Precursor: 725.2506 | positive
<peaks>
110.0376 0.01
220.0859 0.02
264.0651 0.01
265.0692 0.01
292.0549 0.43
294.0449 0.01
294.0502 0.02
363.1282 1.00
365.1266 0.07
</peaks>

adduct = [2M+H]+
formula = C20H18N4OS
smiles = n12c(SCC(=O)N3CCCC3)nc3ccccc3c1nc1ccccc12
instrument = Bruker timsTOF Pro 2
collision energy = stepped 20/40/60 eV
ccs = 253.5
